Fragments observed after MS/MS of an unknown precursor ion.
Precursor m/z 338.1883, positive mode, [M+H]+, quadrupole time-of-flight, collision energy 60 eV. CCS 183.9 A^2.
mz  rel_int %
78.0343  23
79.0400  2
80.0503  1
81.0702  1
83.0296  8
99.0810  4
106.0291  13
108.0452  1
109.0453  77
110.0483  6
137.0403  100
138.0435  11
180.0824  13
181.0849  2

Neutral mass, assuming [M+H]+: 338.1883 - 1.0073 = 337.1810 Da.
Got 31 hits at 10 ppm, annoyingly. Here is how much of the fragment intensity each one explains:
C17H24FN3O3 +2.5 ppm, 100%
C15H26F3N3S +3.2 ppm, 83%
C20H23N3O2 +5.9 ppm, 68%
C22H24FNO -9.4 ppm, 93%
C17H24FN3O3 was retained as the molecular formula: +2.5 ppm, RDBE 7, best fragment agreement.
So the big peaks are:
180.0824 C10H11FNO+, loss of C7H14N2O2
137.0403 C8H6FO+, loss of C9H19N3O2
109.0453 C7H6F+, loss of C10H19N3O3; fluorobenzyl
106.0291 C6H4NO+, loss of C11H21FN2O2
99.0810 C6H11O+, loss of C11H14FN3O2
78.0343 C5H4N+, loss of C12H21FN2O3
Substructures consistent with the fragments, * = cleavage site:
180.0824 *CCNC(=O)c1ccc(C)c(F)c1
137.0403 *C(=O)c1ccc(C)c(F)c1
109.0453 *c1ccc(C)c(F)c1
99.0810 *C(C)C1CCCO1
What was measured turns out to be Cc1ccc(C(=O)NCCNC(=O)NC(C)C2CCCO2)cc1F, i.e. C17H24FN3O3.
